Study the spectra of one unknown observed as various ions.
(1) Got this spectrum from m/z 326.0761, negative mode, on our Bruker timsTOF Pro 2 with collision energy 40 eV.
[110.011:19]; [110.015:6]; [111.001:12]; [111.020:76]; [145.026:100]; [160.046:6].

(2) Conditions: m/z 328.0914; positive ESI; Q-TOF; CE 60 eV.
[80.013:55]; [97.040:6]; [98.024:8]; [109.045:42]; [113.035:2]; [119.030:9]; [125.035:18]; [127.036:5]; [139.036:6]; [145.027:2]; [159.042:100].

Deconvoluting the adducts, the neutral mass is 327.0834 from 326.0761 as [M-H]-; 327.0841 from 328.0914 as [M+H]+.
formula: C14H12F3N3O3
fragments: from the [M+H]+ precursor, 159.042 C8H6F3+, 125.035 C5H5N2O2+, 119.030 C8H4F+, 109.045 C7H6F+, 97.040 C4H5N2O+
smiles: O=C(Cn1[nH]c(=O)ccc1=O)NCc1cccc(C(F)(F)F)c1
name: 2-(3,6-dioxo-1,2,3,6-tetrahydropyridazin-1-yl)-N-{[3-(trifluoromethyl)phenyl]methyl}acetamide
